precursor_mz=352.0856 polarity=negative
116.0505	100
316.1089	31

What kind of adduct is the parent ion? [M+Cl]-
Neutral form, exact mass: 317.1164
Neutral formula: C19H15N3O2
Determine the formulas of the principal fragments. 316.1089 C19H14N3O2-; 116.0505 C8H6N-
Neutral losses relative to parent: ClH (hydrogen chloride) to 316.1089
Tentative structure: O=C(NCc1ccc(-c2ccoc2)nc1)c1c[nH]c2ccccc12
Instrument: Orbitrap ID-X, MSn scans merged into one pseudo-MS2
Energy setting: stepped or merged NCE 15/20/40/60
